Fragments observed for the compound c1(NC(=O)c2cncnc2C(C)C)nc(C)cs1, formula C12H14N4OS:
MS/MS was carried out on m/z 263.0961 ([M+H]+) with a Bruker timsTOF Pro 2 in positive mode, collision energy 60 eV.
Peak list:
**big peaks, over 30%** 77.039; 88.022; 115.033 [C4H7N2S+]
**mid-size peaks, 5 to 30%** 65.039; 67.055; 73.011; 80.049; 81.046 [C4H5N2+]; 93.058; 94.066; 104.050 [C7H6N+]; 106.053 [C6H6N2+]; 119.061 [C7H7N2+]; 121.076 [C7H9N2+]; 131.061 [C8H7N2+]; 141.012 [C5H5N2OS+]
CCS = 163.7
